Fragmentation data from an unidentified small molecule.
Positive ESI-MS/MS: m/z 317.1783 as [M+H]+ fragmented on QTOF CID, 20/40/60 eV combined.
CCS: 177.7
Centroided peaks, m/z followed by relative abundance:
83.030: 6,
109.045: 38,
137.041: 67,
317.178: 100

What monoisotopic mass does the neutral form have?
316.1699
Formula, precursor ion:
C17H22FN4O+
Can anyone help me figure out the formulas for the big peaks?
137.041 C8H6FO+; 109.045 C7H6F+
Elemental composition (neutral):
C17H21FN4O
Double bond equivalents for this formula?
9
Translate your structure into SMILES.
Cc1cc(F)ccc1C(=O)N1CCn2c(CC(C)C)nnc2C1
